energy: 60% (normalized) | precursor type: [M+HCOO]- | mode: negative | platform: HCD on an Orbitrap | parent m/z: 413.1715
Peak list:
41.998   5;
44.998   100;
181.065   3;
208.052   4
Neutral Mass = 368.1736
Candidate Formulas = C21H24N2O4 (-0.8 ppm), C16H25ClN6O2 (+1.5 ppm), C14H26F6N2S (+3.3 ppm), C12H23F3N8S (+3.9 ppm), C14H29FN4O2S2 (+4.6 ppm); 32 CHNOPSFCl formulas within 5 ppm
Formula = C21H24N2O4
Fragments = 208.052 C14H8O2-, 181.065 C13H9O-, 41.998 CNO-
Diagnostic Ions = 41.998 = cyanate
Groups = amide; alcohol; methoxy; benzene ring; pyrrolidine
Smiles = COc1ccc(-c2ccccc2C)c(C(=O)N2CC(O)C(CC(N)=O)C2)c1
